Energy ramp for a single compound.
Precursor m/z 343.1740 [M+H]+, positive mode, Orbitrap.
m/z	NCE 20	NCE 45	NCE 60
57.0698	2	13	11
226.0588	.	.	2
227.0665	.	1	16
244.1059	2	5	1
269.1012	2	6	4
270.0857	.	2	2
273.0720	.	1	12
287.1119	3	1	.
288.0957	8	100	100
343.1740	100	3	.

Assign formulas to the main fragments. 57.0698 C4H9+. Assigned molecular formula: C16H21F3N4O. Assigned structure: CC(C)CNC(=O)c1cc2nc(C(C)(C)C)cc(C(F)(F)F)n2n1.
